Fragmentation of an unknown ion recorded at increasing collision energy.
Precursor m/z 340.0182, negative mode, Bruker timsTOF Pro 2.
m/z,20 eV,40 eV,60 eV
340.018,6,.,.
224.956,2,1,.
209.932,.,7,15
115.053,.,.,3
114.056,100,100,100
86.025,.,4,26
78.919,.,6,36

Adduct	[M-H]-
Fragments	209.932 C8H3BrO2-, 114.056 C5H8NO2-, 86.025 C3H4NO2-, 78.919 Br-
Formula	C14H16BrNO4
Smiles	COc1ccc(Br)cc1CC(=O)N(CC(=O)O)C1CC1
